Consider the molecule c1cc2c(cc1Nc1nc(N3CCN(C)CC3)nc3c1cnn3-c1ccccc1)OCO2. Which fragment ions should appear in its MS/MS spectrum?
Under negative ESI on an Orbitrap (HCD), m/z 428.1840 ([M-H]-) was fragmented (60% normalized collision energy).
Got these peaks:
ProductMz	norm. int.	label
64.0062	8
65.0140	65
90.0092	17
117.0453	59
132.0320	12
133.0402	24
141.0453	84
156.0322	15
157.0401	100
190.1092	13
196.0384	11
208.0621	38	C11H6N5-
249.0887	34	C13H9N6-
263.1041	11	C14H11N6-
275.0933	8
291.1353	16	C16H15N6-
306.1469	9	C16H16N7-
329.1151	25	C18H13N6O-
399.1809	77	C22H21N7O-
400.1886	57	C22H22N7O-
